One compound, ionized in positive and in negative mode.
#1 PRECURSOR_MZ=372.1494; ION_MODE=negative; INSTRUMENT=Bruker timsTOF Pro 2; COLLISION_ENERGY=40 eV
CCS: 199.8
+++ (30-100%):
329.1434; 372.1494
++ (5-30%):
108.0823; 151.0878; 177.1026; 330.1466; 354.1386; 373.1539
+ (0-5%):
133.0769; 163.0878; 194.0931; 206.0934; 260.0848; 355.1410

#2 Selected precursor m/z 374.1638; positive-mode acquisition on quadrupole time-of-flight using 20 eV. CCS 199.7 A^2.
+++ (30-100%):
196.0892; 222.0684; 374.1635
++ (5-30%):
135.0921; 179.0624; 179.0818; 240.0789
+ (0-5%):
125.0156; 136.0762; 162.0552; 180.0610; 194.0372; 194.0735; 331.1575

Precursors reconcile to 373.1567 from 372.1494 as [M-H]-, 373.1565 from 374.1638 as [M+H]+.
{"formula": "C20H24ClN3O2", "fragments": "from the [M-H]- precursor, 354.1386 C20H21ClN3O-; 329.1434 C19H22ClN2O-; 177.1026 C10H13N2O-; 151.0878 C8H11N2O-; 108.0823 C7H10N-", "smiles": "CCc1c(C(=O)N2CCC(c3ccc(Cl)cc3)CC2)[nH]c(C)c1C(N)=O"}
